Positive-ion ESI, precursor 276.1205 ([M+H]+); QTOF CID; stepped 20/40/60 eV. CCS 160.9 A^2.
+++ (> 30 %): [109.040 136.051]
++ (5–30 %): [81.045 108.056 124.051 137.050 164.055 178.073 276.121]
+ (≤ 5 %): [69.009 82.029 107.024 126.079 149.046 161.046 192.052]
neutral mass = 275.1131
formula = C11H13N7O2
groups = pyrazole
smiles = CC(C)c1noc(Cn2nnc3c(cnn3C)c2=O)n1
